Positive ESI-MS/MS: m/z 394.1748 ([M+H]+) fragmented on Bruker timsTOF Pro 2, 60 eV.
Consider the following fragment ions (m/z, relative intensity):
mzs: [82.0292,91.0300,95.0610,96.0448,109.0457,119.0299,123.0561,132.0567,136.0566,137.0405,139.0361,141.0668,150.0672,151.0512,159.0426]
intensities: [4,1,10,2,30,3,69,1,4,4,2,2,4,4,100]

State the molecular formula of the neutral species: C20H22F3N3O2
Molecular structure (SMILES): Cc1nc(C(=O)N(Cc2ccccc2C(F)(F)F)C2CCCC2)c(=O)[nH]c1C
